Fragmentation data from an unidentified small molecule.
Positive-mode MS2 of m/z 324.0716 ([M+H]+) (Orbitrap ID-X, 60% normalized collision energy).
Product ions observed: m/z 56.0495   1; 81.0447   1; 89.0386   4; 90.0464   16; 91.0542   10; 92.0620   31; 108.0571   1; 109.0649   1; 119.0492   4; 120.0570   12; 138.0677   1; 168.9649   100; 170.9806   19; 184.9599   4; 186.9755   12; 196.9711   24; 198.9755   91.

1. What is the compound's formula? C14H18BrN3O
2. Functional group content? methoxy; secondary amine; benzene ring; imidazole; aryl bromide
3. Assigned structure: C(CNCc1cc(Br)ccc1OC)Cn1ccnc1
